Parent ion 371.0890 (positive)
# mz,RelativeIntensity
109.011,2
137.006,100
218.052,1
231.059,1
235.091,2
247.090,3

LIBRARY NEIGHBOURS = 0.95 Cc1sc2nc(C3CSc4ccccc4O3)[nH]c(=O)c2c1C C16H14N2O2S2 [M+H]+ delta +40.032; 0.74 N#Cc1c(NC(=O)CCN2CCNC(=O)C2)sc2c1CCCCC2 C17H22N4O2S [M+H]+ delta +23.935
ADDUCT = [M+H]+
CANDIDATE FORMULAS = C13H16Cl2N8O (-1.9 ppm), C19H18N2O2S2 (+2.0 ppm), C11H20ClN4O6P (+2.2 ppm), C17H9F3N6O (+7.4 ppm); 163 CHNOPSFCl formulas within 10 ppm
FORMULA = C19H18N2O2S2
FRAGMENTS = 137.006 C7H5OS+
RDBE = 12
SMILES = O=c1[nH]c(C2CSc3ccccc3O2)nc2sc3c(c12)CCCCC3
INSTRUMENT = Bruker timsTOF Pro 2
COLLISION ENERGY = 40 eV
CCS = 182.5
